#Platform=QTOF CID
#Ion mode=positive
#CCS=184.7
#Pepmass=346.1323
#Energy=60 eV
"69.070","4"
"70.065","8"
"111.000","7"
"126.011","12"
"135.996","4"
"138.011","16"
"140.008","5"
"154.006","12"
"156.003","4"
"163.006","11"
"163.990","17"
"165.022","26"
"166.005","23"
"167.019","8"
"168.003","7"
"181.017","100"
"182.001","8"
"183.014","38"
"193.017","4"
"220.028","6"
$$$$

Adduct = [M+H]+
Formula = C18H20ClN3O2
Precursor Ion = C18H21ClN3O2+
Fragments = 220.028 C10H7ClN3O+, 193.017 C9H6ClN2O+, 181.017 C8H6ClN2O+, 165.022 C8H6ClN2+, 163.990 C8H3ClNO+, 163.006 C8H4ClN2+, 70.065 C4H8N+, 69.070 C5H9+
Groups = amide; benzene ring; pyrimidine; aryl chloride
Smiles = CC(C1CC1)N(C(=O)Cn1cnc2ccc(Cl)cc2c1=O)C1CC1
